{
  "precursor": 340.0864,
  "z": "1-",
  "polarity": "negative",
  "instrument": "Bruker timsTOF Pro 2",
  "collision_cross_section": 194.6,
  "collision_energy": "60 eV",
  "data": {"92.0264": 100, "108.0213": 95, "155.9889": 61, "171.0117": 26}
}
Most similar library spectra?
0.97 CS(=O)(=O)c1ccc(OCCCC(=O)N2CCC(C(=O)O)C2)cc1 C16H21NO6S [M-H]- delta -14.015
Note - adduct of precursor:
[M-H]-
State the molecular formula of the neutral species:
C15H19NO6S
What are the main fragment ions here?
171.0117 C7H7O3S-, 155.9889 C6H4O3S-, 108.0213 C6H4O2-, 92.0264 C6H4O-
Can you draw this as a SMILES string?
O(CCC(=O)N1CCC(C(=O)O)C1)c1ccc(S(C)(=O)=O)cc1
